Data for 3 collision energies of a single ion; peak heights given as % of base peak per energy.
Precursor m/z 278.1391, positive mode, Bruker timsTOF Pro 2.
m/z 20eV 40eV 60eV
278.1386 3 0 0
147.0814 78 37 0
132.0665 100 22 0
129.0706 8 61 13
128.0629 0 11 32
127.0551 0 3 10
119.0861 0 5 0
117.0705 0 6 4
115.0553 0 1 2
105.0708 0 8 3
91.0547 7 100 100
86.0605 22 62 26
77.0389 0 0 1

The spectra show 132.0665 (C5H10NO3+) as the strongest signal at low energy, with 91.0547 (C7H7+) taking its place at high energy.
Which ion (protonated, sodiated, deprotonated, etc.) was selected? [M+H]+. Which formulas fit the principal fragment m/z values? 147.0814 C10H11O+, 132.0665 C5H10NO3+, 129.0706 C10H9+, 128.0629 C10H8+, 127.0551 C10H7+, 91.0547 C7H7+, 86.0605 C4H8NO+. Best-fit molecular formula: C15H19NO4. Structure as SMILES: O=C(O)C1COCCN1C(=O)CCCc1ccccc1.
